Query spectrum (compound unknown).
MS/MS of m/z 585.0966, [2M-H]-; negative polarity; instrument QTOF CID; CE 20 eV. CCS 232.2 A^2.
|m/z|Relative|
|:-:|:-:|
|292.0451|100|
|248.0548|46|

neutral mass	293.0522
precursor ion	C28H23F2N2O6S2-
fragments	292.0451 C14H11FNO3S-, 248.0548 C13H11FNOS-
formula	C14H12FNO3S
rdbe	9
groups	carboxylic acid; amide; benzene ring; thiophene; aryl fluoride
smiles	O=C(CCc1cccs1)Nc1ccc(F)c(C(=O)O)c1
name	2-fluoro-5-[3-(thiophen-2-yl)propanamido]benzoic acid
